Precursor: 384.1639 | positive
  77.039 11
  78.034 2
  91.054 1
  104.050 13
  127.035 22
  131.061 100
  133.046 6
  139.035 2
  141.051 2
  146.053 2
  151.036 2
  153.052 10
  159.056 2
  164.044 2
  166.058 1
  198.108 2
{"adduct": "[M+H]+", "formula": "C20H19F2N5O", "precursor_ion": "C20H20F2N5O+", "fragments": "127.035 C7H5F2+, 104.050 C7H6N+, 77.039 C6H5+", "smiles": "O=C(Cc1ccc(-n2cnnn2)cc1)N1CCC(c2cccc(F)c2F)CC1", "instrument": "Bruker timsTOF Pro 2", "collision_energy": "60 eV", "ccs": "200.1"}
